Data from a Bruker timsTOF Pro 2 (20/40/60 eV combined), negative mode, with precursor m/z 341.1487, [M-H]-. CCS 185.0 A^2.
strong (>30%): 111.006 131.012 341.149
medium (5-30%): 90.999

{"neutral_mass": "342.1555", "precursor_ion": "C17H20F3N2O2-", "fragments": "131.012 C6H2F3-, 111.006 C6HF2-, 90.999 C6F-", "formula": "C17H21F3N2O2", "groups": "amide; tertiary amine; benzene ring; piperidine; aryl fluoride", "smiles": "O=C(NC1CCN(CC2CCOC2)CC1)c1cc(F)c(F)c(F)c1"}
